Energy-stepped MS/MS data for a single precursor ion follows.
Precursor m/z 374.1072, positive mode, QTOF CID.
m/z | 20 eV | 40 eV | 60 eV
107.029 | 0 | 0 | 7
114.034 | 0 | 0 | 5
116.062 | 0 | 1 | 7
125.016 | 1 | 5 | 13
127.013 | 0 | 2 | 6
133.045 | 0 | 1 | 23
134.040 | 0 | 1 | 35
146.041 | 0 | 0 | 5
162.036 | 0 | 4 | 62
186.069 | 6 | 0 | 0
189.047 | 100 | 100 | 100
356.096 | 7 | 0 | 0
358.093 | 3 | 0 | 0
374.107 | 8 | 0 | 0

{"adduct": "[M+H]+", "formula": "C19H17ClFN3O2", "smiles": "O=C(NCC(CO)c1ccc(Cl)cc1)c1c[nH]nc1-c1ccccc1F"}
